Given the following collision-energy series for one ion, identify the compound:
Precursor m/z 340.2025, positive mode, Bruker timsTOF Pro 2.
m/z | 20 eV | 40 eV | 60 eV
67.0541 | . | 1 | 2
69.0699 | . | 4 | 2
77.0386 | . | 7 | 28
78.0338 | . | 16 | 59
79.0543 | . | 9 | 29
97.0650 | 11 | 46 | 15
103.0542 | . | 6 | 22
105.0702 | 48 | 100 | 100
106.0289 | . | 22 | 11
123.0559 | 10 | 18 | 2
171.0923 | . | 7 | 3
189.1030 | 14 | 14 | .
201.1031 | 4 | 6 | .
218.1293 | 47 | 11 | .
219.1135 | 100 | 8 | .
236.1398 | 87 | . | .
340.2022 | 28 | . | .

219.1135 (C12H15N2O2+) rules the low-energy spectrum, and 105.0702 (C8H9+) rules the high-energy one.
- Ion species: [M+H]+
- Main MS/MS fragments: 236.1398 C12H18N3O2+, 219.1135 C12H15N2O2+, 218.1293 C12H16N3O+, 189.1030 C11H13N2O+, 123.0559 C6H7N2O+, 106.0289 C6H4NO+, 105.0702 C8H9+, 103.0542 C8H7+
- Assigned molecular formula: C20H25N3O2
- Propose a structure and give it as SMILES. CC(NC1(CNC(=O)c2ccccn2)CCOCC1)c1ccccc1
- Which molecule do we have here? N-({4-[(1-phenylethyl)amino]oxan-4-yl}methyl)pyridine-2-carboxamide
